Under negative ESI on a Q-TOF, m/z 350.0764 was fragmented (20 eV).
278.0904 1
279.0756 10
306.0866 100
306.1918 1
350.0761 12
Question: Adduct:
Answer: [M-H]-
Question: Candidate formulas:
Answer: C16H12F3N3O3 (+1.7 ppm), C9H19ClFN3O8 (-2.3 ppm), C15H17ClF3NO3 (-3.5 ppm), C14H11F6N3O (+8.7 ppm); 107 CHNOPSFCl formulas within 10 ppm
Question: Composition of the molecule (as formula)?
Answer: C16H12F3N3O3
Question: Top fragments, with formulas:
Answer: 306.0866 C15H11F3N3O-
Question: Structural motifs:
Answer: carboxylic acid; amide; benzene ring; trifluoromethyl
Question: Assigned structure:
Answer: O=C(O)c1cnc(C(=O)N2CCc3cc(C(F)(F)F)ccc3C2)cn1
Question: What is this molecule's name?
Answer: 5-[6-(trifluoromethyl)-1,2,3,4-tetrahydroisoquinoline-2-carbonyl]pyrazine-2-carboxylic acid
